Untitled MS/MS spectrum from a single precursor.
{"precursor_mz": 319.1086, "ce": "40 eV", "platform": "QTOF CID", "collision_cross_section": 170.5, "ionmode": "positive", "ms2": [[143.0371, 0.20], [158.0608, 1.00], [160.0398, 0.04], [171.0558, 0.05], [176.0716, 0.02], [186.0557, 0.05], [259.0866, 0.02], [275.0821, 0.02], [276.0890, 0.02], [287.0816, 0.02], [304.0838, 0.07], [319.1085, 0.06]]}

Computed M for [M+H-H2O]+: 319.1086 + 17.0033 = 336.1119
81 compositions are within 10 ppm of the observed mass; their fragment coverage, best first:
C19H16N2O4 +2.6 ppm, 100%
C9H14F2N8O4 +3.8 ppm, 100%
C14H17ClN6O2 +5.2 ppm, 100%
C10H18FN6O4P +2.3 ppm, 97%
Rather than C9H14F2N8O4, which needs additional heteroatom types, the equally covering C19H16N2O4 is selected (+2.6 ppm, RDBE 13).
With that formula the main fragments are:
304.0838 C18H12N2O3+, loss of CH3
186.0557 C11H8NO2+, loss of C8H7NO
171.0558 C10H7N2O+, loss of C9H8O2
160.0398 C9H6NO2+, loss of C10H9NO
158.0608 C10H8NO+, loss of C9H7NO2
143.0371 C9H5NO+, loss of C10H10NO2
Structural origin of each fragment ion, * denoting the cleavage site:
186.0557 *C(=O)Cn1ccc(=O)c2ccccc21
158.0608 *Cn1ccc(=O)c2ccccc21
143.0371 *n1ccc(=O)c2ccccc21
ID: O=C(Cn1ccc(=O)c2ccccc21)NCc1ccc2c(c1)OCO2  FORMULA: C19H16N2O4
